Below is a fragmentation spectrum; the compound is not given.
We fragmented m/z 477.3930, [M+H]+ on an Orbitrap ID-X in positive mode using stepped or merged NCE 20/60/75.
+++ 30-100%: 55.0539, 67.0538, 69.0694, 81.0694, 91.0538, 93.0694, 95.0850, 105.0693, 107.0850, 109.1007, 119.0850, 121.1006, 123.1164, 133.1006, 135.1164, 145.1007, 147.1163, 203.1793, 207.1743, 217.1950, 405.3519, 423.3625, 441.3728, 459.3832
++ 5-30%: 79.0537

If [M+H]+ is correct, the neutral compound is 477.3930 - 1.0073 = 476.3857 Da.
My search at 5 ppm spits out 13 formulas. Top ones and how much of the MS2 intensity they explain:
C30H52O4 -1.8 ppm, 86%
C26H48N6O2 +3.9 ppm, 81%
C31H48N4 -4.6 ppm, 78%
The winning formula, C30H52O4, shows a -1.8 ppm deviation and RDBE 5.
Main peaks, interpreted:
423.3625 C30H47O+, loss of H6O3
207.1743 C14H23O+, loss of C16H30O3
203.1793 C15H23+, loss of C15H30O4
109.1007 C8H13+, loss of C22H40O4
95.0850 C7H11+, loss of C23H42O4
Pieces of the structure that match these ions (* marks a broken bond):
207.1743 *C1C(C(C)(O)CCC=C(C)C)CCC1(*)C
109.1007 *C(*)(C)CCC=C(C)C
Identified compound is Protopanaxatriol; C30H52O4; CC(C)=CCCC(C)(O)C1CCC2(C)C1C(O)CC1C3(C)CCC(O)C(C)(C)C3C(O)CC12C
Is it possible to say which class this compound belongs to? Triterpenoids
